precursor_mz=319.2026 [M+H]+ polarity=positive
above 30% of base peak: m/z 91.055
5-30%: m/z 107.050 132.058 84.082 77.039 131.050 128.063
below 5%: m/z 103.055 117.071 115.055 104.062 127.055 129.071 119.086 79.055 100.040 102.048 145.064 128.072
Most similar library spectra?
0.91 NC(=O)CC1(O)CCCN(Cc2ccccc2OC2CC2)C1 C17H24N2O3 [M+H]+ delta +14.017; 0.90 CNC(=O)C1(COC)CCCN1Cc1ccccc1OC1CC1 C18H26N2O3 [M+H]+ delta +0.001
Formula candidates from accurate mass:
C16H31O4P (-2.1 ppm), C18H26N2O3 (+3.1 ppm), C15H30N2O3S (-7.5 ppm); 18 CHNOPSFCl formulas within 10 ppm
Predicted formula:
C18H26N2O3
Precursor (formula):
C18H27N2O3+
Any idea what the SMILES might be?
C=CCOc1ccccc1CNC(=O)N1CCC(OCC)CC1
Name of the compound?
4-ethoxy-N-{[2-(prop-2-en-1-yloxy)phenyl]methyl}piperidine-1-carboxamide
Instrument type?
Bruker timsTOF Pro 2
Which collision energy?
60 eV
CCS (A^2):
179.0
